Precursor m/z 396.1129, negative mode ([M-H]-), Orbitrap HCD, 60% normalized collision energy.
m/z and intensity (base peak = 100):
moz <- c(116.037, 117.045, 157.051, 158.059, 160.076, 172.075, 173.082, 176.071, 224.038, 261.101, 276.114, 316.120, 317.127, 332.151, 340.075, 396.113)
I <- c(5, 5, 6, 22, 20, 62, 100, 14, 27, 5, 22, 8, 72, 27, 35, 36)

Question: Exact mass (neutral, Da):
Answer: 397.1209
Question: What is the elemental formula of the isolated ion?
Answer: C19H18N5O3S-
Question: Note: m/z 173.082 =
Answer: C9H9N4-
Question: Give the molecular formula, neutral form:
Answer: C19H19N5O3S
Question: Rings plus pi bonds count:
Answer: 13
Question: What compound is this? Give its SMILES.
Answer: Cn1cnnc1-c1ccc(NS(=O)(=O)c2ccc(N3CCCC3=O)cc2)cc1
Question: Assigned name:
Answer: N-[4-(4-methyl-4H-1,2,4-triazol-3-yl)phenyl]-4-(2-oxopyrrolidin-1-yl)benzenesulfonamide
